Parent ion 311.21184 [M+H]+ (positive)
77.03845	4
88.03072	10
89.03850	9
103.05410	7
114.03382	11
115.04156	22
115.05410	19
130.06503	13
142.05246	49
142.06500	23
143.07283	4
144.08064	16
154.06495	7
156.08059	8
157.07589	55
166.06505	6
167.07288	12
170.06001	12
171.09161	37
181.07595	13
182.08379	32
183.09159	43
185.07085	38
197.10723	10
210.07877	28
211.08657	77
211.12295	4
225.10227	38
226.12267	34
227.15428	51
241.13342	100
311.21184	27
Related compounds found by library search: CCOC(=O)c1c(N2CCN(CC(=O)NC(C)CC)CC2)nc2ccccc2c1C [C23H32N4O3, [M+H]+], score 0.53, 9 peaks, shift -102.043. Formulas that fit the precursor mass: C20H26N2O (+0.2 ppm), C10H24F2N8O (+1.4 ppm), C12H30N4O3S (+2.3 ppm), C15H26F4N2 (+4.4 ppm); 6 CHNOPSFCl formulas within 5 ppm. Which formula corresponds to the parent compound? C20H26N2O. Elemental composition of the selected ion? C20H27N2O+. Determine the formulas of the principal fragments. 241.13342 C15H17N2O+, 227.15428 C15H19N2+, 211.08657 C13H11N2O+, 157.07589 C10H9N2+, 142.05246 C9H6N2+. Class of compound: Quinolines and derivatives / Benzoquinolines. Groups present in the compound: ketone, benzene ring, pyridine. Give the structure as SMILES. CCCCCNc1c2c(nc3ccccc13)CC(C)(C)CC2=O. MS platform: Orbitrap ID-X, MSn scans merged into one pseudo-MS2. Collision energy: merged NCE 20/40/60.
